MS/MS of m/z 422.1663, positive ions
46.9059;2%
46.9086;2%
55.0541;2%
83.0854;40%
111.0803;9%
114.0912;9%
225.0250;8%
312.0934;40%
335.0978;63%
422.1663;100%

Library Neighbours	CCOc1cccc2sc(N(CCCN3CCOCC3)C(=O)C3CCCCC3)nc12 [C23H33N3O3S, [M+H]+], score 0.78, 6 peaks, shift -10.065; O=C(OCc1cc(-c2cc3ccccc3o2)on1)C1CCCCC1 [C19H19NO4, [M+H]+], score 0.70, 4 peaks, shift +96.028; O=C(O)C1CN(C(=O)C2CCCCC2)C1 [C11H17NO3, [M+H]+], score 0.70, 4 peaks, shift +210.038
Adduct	[M+H]+
Formula	C21H28ClN3O2S
Fragments	335.0978 C17H20ClN2OS+; 312.0934 C14H19ClN3OS+; 225.0250 C10H10ClN2S+; 114.0912 C6H12NO+; 111.0803 C7H11O+; 83.0854 C6H11+
Neutral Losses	C4H9NO (morpholine) to 335.0978
Smiles	Cc1c(Cl)ccc2sc(N(CCN3CCOCC3)C(=O)C3CCCCC3)nc12
Instrument	Orbitrap ID-X
Collision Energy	NCE 20
